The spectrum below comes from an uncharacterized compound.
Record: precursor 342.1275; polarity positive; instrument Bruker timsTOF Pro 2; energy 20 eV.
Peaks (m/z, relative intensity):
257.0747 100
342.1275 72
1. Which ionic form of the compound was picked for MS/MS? [M+H]+
2. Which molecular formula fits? C18H19N3O2S
3. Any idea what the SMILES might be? O=C1CCc2cc(-c3csc(CCN4CCCC4=O)n3)ccc2N1
